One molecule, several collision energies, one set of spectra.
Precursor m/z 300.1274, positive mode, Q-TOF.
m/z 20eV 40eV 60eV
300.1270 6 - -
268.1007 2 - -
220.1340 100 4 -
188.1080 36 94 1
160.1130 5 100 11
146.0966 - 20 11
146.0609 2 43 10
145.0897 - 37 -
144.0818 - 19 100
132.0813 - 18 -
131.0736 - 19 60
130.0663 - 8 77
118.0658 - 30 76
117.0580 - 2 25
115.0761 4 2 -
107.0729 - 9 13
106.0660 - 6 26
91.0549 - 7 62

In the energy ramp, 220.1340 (C13H18NO2+) starts as the base peak and 144.0818 (C10H10N+) ends as it.
Question: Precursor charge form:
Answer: [M+H]+
Question: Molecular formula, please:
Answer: C14H21NO4S
Question: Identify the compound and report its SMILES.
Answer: COC(=O)CC(C)CNc1ccccc1CS(C)(=O)=O
